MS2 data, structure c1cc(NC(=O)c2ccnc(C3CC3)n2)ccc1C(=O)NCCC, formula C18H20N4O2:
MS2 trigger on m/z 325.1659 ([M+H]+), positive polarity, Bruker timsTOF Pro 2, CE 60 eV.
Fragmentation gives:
strong (>30%): 90.034 [C6H4N+] 119.061 [C7H7N2+] 146.024 [C8H4NO2+]
medium (5-30%): 77.038 [C6H5+] 92.050 [C6H6N+] 118.029 [C7H4NO+] 120.045 [C7H6NO+] 121.076 [C7H9N2+]
weak (<5%): 93.045 [C5H5N2+] 121.029 145.040 [C8H5N2O+] 163.051 [C8H7N2O2+]
Collision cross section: 190.2
